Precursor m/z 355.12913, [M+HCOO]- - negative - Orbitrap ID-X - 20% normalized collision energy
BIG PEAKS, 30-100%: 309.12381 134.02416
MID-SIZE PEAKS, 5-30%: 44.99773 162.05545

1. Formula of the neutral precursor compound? C18H18N2O3
2. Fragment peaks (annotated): 309.12381 C18H17N2O3-, 162.05545 C9H8NO2-, 134.02416 C7H4NO2-
3. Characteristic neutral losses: CH2O2 (formic acid from the adduct) to 309.12381
4. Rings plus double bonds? 11
5. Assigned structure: c1cccc2oc(=O)n(CCC(=O)Nc3cc(C)cc(C)c3)c12
